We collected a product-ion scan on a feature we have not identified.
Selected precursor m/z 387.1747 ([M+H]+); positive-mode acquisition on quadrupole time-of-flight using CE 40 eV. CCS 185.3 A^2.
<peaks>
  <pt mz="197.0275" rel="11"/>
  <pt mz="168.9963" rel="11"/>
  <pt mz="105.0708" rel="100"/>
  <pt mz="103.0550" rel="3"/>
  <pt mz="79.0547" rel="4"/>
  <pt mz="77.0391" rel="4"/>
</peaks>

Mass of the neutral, [M+H]+ basis: 387.1747 - 1.0073 = 386.1674 Da
formula_candidates=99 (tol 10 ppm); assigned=C21H26N2O3S; error=+2.6 ppm; rdbe=10
Top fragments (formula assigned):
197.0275 C9H9O3S+, loss of C12H18N2
168.9963 C7H5O3S+, loss of C14H22N2
105.0708 C8H9+, loss of C13H18N2O3S
79.0547 C6H7+, loss of C15H20N2O3S
77.0391 C6H5+, loss of C15H22N2O3S; phenyl
The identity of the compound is CCS(=O)(=O)c1ccccc1C(=O)N1CCN(Cc2ccccc2C)CC1, formula C21H26N2O3S.
